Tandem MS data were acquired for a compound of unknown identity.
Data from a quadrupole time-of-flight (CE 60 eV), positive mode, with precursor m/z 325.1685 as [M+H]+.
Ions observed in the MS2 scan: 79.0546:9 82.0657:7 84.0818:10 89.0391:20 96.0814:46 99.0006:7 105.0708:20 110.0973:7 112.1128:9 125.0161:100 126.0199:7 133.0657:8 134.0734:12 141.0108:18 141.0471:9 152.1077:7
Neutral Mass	324.1605
Fragments	141.0108 C7H6ClO+; 125.0161 C7H6Cl+; 105.0708 C8H9+; 96.0814 C6H10N+; 89.0391 C7H5+
Formula	C17H25ClN2O2
Smiles	Cc1cc(Cl)ccc1OC(C)C(=O)N1CCCC(C(C)N)C1
Name	1-[3-(1-aminoethyl)piperidin-1-yl]-2-(4-chloro-2-methylphenoxy)propan-1-one
